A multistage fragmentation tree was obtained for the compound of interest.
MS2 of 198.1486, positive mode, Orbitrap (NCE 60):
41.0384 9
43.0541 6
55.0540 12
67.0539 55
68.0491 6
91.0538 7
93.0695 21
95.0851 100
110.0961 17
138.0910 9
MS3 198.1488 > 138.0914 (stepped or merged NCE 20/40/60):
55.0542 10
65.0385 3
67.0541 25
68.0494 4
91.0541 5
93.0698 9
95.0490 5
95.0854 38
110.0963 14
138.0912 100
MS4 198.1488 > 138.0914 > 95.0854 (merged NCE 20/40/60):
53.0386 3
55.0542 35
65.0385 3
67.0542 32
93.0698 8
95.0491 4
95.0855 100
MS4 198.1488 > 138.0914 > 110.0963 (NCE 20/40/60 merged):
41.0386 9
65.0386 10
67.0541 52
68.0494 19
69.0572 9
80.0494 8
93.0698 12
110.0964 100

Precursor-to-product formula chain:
C11H20NO2+ -(C3H8O)-> C8H12NO+ -(CHNO)-> C7H11+
C11H20NO2+ -(C3H8O)-> C8H12NO+ -(CO)-> C7H12N+
1. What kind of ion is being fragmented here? [M+H]+
2. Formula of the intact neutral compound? C11H19NO2
3. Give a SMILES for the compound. CC(C)N1C2CCC1CC(C(=O)O)C2
